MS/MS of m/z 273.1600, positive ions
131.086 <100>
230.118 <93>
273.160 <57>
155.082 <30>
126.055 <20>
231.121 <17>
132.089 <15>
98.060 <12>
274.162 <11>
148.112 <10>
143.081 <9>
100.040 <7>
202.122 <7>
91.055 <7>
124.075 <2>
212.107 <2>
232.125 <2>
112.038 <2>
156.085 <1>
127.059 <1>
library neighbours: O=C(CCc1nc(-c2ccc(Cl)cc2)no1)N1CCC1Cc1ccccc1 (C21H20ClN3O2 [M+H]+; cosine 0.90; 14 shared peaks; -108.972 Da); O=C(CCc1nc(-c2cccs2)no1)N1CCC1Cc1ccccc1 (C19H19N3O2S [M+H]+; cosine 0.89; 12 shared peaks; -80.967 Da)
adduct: [M+H-CH3OH]+
neutral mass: 304.1787
candidate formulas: C17H24N2O3 (+0.8 ppm), C17H27ClF2 (+6.6 ppm), C15H21FN6 (-7.3 ppm); 15 CHNOPSFCl formulas within 10 ppm
formula: C17H24N2O3
precursor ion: C16H21N2O2+
smiles: COc1ccc(C2(C(=O)NCCNC(C)=O)CCCC2)cc1
instrument: Bruker timsTOF Pro 2
collision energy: 20 eV
ccs: 156.8
